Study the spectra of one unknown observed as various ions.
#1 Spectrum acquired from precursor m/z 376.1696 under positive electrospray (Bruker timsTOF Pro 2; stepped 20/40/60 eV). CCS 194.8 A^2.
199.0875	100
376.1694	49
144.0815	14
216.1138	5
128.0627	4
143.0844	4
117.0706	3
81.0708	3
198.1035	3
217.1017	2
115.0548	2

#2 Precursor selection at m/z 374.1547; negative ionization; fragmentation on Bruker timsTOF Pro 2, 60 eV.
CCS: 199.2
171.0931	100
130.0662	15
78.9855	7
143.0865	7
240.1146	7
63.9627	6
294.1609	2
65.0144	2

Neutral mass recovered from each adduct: 375.1623 from 376.1696 as [M+H]+; 375.1620 from 374.1547 as [M-H]-.
Q: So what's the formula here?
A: C19H25N3O3S
Q: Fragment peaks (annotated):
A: from the [M-H]- precursor, 240.1146 C14H14N3O-, 171.0931 C11H11N2-, 78.9855 CH3O2S-, 63.9627 O2S-
Q: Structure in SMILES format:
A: Cc1ccc(-c2cc(C(=O)NC3CCC(S(C)(=O)=O)CC3)[nH]n2)cc1C
